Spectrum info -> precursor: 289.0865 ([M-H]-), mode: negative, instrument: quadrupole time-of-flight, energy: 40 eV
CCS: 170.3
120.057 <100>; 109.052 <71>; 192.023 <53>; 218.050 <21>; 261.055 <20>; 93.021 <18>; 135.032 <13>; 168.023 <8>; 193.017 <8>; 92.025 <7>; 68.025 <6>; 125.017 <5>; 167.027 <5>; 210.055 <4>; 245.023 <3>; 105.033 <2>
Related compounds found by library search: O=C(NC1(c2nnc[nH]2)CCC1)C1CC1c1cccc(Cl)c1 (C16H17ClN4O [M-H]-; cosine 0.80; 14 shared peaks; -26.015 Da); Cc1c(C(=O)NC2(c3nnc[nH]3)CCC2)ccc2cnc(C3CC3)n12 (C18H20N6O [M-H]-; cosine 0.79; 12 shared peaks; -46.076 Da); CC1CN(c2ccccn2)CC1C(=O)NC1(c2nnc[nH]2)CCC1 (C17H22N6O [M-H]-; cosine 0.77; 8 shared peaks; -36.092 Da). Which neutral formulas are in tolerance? C14H15ClN4O (+1.2 ppm), C11H21ClF2O2S (+6.5 ppm), C9H21ClFN2O3P (-8.5 ppm); 49 CHNOPSFCl formulas within 10 ppm. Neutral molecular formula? C14H15ClN4O. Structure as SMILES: c1(Cl)ccc(C(=O)NC2(c3nnc[nH]3)CCC2)c(C)c1.
